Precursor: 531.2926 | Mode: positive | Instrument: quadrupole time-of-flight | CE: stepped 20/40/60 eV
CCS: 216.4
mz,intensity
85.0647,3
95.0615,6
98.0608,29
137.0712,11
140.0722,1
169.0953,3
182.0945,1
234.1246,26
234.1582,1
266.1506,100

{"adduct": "[2M+H]+", "formula": "C13H19N3O3", "rdbe": "6", "smiles": "COC1(c2noc(CC3CCCC(=O)N3)n2)CCC1", "name": "6-{[3-(1-methoxycyclobutyl)-1,2,4-oxadiazol-5-yl]methyl}piperidin-2-one"}
